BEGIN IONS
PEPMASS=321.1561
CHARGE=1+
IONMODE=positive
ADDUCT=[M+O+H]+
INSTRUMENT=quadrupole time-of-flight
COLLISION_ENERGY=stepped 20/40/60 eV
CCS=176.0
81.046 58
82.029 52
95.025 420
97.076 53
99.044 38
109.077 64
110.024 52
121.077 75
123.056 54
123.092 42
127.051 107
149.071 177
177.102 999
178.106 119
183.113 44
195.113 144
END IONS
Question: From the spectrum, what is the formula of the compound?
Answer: C15H20N4O3
Question: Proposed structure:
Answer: CCn1nccc1C1OCCC1CNC(=O)c1cc(C)no1
